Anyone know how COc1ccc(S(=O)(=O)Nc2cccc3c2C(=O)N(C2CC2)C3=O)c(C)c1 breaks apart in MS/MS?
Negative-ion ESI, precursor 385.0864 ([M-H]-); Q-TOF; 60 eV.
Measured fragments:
[145.0402,23%] = C8H5N2O-, [160.0282,100%], [194.0606,39%], [195.0685,19%], [199.0519,21%] = C11H7N2O2-, [201.0668,63%] = C11H9N2O2-, [264.0559,26%], [305.0950,28%] = C15H17N2O3S-
